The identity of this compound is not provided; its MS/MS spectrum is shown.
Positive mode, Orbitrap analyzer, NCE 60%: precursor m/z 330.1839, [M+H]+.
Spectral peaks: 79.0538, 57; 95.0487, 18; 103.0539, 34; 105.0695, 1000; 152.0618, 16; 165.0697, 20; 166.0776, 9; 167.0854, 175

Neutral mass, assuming [M+H]+: 330.1839 - 1.0073 = 329.1766 Da.
Even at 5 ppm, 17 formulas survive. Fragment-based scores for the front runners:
C16H20FN7 +0.6 ppm, 99%
C13H21F2N7O -2.9 ppm, 85%
C16H28NO4P +3.1 ppm, 85%
C23H23NO -4.1 ppm, 100%
C16H20FN7 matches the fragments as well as C23H23NO; still, the formula is C23H23NO (-4.1 ppm, RDBE 13).
Sub-formulas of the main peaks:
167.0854 C13H11+, loss of C10H13NO
105.0695 C8H9+, loss of C15H15NO
103.0539 C8H7+, loss of C15H17NO
79.0538 C6H7+, loss of C17H17NO
Product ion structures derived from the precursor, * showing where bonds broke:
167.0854 *C(c1ccccc1)c1ccccc1
105.0695 *Cc1ccc(C)cc1
103.0539 *Cc1ccc(C)cc1
Match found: C23H23NO / Cc1ccc(CNC(=O)CC(c2ccccc2)c2ccccc2)cc1
